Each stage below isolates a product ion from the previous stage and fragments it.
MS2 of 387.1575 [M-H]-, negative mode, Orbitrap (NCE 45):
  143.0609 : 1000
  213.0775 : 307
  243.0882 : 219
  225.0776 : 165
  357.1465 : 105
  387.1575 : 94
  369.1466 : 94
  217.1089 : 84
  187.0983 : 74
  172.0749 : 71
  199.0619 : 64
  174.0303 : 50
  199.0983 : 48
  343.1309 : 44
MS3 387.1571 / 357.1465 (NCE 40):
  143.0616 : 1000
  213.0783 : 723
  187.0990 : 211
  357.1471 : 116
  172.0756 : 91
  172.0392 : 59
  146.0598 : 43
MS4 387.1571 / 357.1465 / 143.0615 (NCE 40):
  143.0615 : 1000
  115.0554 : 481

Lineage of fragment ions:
C21H19N6O2-, minus CH2O gives C20H17N6O-, minus C11H10N4O gives C9H7N2-
Top-ranked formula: C21H20N6O2. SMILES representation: O=C(Nc1ccc2nc(N3CCOCC3)[nH]c2c1)c1cn[nH]c1-c1ccccc1. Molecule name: N-[2-(morpholin-4-yl)-1H-1,3-benzodiazol-5-yl]-3-phenyl-1H-pyrazole-4-carboxamide.
